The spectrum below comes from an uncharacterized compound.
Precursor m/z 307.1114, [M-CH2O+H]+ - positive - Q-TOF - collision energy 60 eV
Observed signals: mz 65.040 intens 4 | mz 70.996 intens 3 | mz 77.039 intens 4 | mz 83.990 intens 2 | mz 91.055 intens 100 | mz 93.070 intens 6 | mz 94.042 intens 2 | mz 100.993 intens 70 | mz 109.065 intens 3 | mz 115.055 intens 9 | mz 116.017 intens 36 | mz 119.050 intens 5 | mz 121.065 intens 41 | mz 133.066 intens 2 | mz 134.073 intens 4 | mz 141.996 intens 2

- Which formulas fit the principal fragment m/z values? 121.065 C8H9O+, 116.017 C4H6NOS+, 115.055 C9H7+, 100.993 C3H3NOS+, 91.055 C7H7+
- Diagnostic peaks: 91.055 = benzyl/tropylium, 77.039 = phenyl
- Assigned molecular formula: C16H20N2O4S
- What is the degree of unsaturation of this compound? 8
- Identify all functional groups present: carboxylic acid; amide; thioether; benzene ring
- Annotated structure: CC(C(=O)O)C(NC(=O)C1CSCN1C(C)=O)c1ccccc1
- Name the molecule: 3-[(3-acetyl-1,3-thiazolidin-4-yl)formamido]-2-methyl-3-phenylpropanoic acid
